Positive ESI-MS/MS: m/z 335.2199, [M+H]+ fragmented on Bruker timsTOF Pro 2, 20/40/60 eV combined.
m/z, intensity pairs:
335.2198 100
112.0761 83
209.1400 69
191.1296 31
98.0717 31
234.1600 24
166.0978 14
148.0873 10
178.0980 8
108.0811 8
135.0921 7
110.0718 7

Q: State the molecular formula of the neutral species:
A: C16H26N6O2
Q: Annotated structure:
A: Cn1cnnc1CC1(O)CCCN(Cc2noc(C(C)(C)C)n2)C1
Q: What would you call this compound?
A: 1-[(5-tert-butyl-1,2,4-oxadiazol-3-yl)methyl]-3-[(4-methyl-4H-1,2,4-triazol-3-yl)methyl]piperidin-3-ol
